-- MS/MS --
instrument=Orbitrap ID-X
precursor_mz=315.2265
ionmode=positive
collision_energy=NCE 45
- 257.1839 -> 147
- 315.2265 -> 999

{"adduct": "[M+Na]+", "formula": "C14H32N2O4", "fragments": "257.1839 C11H26N2NaO3+", "class": "Organonitrogen compounds / Amines", "smiles": "CC(O)CN(CCN(CC(C)O)CC(C)O)CC(C)O"}
